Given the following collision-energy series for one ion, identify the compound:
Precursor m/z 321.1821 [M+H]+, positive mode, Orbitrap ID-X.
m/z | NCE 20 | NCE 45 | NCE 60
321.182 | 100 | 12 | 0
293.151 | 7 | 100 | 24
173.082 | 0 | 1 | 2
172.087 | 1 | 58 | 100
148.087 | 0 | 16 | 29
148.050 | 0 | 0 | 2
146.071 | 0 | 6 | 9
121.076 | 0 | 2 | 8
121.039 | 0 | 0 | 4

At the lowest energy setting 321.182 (C18H21N6+) is the base peak; at the highest, 172.087 (C10H10N3+) is.
1. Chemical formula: C18H20N6
2. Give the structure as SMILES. N#Cc1cccc(N2CCN(c3cc(C4CCC4)ncn3)CC2)n1
